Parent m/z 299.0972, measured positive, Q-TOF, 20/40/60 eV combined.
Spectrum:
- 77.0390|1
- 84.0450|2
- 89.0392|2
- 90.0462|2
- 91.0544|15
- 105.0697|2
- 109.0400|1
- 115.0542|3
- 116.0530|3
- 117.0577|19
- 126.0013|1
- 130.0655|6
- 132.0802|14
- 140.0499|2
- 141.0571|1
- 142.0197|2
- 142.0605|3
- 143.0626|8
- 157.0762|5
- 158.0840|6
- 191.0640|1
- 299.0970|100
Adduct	[M+H]+
Fragments	132.0802 C9H10N+, 130.0655 C9H8N+, 117.0577 C8H7N+, 115.0542 C9H7+, 91.0544 C7H7+
Formula	C15H14N4OS
Rdbe	11
Groups	aniline nitrogen; benzene ring; pyrimidine
Smiles	Cc1cc(=O)n2nc(N3c4ccccc4CC3C)sc2n1
